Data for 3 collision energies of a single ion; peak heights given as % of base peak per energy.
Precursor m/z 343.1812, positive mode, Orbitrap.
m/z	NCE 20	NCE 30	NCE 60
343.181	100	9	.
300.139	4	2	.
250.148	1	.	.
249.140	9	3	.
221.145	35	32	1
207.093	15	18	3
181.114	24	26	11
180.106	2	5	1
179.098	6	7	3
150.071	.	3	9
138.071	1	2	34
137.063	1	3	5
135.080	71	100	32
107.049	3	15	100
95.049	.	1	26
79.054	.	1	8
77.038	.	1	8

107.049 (C7H7O+) becomes the base peak at high energy, while 343.181 (C20H24FN2O2+) holds that role at low energy.
Question: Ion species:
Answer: [M+H]+
Question: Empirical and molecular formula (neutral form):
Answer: C20H23FN2O2
Question: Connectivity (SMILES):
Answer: CCC(Oc1ccccc1)C(=O)N1CCN(c2ccc(F)cc2)CC1
Question: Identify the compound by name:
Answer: 1-(4-fluorophenyl)-4-(2-phenoxybutanoyl)piperazine
